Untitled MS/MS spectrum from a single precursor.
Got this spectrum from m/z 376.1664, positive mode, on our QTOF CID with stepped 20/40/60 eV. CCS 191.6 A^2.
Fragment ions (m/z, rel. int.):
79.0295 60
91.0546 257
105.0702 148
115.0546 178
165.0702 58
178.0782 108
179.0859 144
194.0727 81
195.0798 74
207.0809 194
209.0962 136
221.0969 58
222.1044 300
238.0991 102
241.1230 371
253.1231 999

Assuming [M+H]+, what neutral mass results? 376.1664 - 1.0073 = 375.1591 Da.
For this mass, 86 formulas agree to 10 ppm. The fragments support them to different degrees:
C15H21N9OS +0.4 ppm, 100%
C19H22FN3O4 -0.8 ppm, 100%
C22H21N3O3 +2.2 ppm, 100%
C12H19F2N9O3 +3.3 ppm, 100%
C17H22ClN7O +4.5 ppm, 100%
Rather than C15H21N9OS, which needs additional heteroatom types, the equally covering C22H21N3O3 is selected (+2.2 ppm, RDBE 14).
Fragment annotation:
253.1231 C17H17O2+, loss of C5H5N3O
241.1230 C16H17O2+, loss of C6H5N3O
222.1044 C14H12N3+, loss of C8H10O3
207.0809 C15H11O+, loss of C7H11N3O2
115.0546 C9H7+, loss of C13H15N3O3
105.0702 C8H9+, loss of C14H13N3O3
91.0546 C7H7+, loss of C15H15N3O3; benzyl/tropylium
Matched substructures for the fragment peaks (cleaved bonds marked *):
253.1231 *CCc1cc(OC)c(OC)cc1C(*)c1ccccc1
241.1230 *Cc1cc(OC)c(OC)cc1C(*)c1ccccc1
91.0546 *C(*)c1ccccc1
Confirmed: COc1cc2c(cc1OC)C(c1ccccc1)N(C(=O)c1cnccn1)CC2 (C22H21N3O3).
